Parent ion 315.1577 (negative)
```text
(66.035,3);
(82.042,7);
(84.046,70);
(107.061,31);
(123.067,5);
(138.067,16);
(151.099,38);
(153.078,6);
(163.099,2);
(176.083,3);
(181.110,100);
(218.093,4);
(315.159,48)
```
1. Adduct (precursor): [M-H]-
2. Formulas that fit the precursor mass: C15H20N6O2 (+0.6 ppm), C9H26Cl2N8 (-2.4 ppm), C16H29O2PS (+7.6 ppm), C10H26FN4O4P (-8.2 ppm); 30 CHNOPSFCl formulas within 10 ppm
3. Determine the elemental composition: C15H20N6O2
4. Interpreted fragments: 181.110 C8H13N4O-, 151.099 C7H11N4-, 84.046 C4H6NO-
5. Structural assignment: CCn1cnnc1C1CN(C(=O)Nc2ccc(C)nc2)CCO1
6. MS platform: Bruker timsTOF Pro 2
7. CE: 20 eV
8. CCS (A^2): 177.9
